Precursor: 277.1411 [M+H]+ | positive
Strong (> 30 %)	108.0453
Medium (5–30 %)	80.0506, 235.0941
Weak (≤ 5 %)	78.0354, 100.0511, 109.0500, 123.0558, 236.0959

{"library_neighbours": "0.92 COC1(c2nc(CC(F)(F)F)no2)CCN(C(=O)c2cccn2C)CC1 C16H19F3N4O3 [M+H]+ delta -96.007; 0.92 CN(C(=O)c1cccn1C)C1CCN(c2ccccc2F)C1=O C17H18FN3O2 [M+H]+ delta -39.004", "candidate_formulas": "C14H19F3O2 (+0.4 ppm), C12H16N6O2 (+1.3 ppm), C10H21N4O3P (-4.7 ppm), C14H22F2OS (-7.7 ppm), C16H20O4 (-8.5 ppm); 20 CHNOPSFCl formulas within 10 ppm", "formula": "C12H16N6O2", "fragments": "235.0941 C9H11N6O2+; 108.0453 C6H6NO+; 80.0506 C5H6N+", "rdbe": "8", "smiles": "CC(C)Oc1ccc(CNC(=O)Cn2cnnn2)cn1", "name": "N-{[6-(propan-2-yloxy)pyridin-3-yl]methyl}-2-(1H-1,2,3,4-tetrazol-1-yl)acetamide", "instrument": "Bruker timsTOF Pro 2", "collision_energy": "stepped 20/40/60 eV", "ccs": "160.6"}
